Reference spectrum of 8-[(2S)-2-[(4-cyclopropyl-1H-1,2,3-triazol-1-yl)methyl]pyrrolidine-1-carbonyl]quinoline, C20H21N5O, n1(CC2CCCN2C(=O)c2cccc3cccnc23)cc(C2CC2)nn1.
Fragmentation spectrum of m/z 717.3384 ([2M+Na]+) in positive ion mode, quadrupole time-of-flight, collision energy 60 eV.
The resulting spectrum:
370.164  100 (C20H21N5NaO+)
342.158  72
314.127  67
261.100  32 (C15H14N2NaO+)
151.041  4
179.035  3
247.087  2
Collision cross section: 258.3
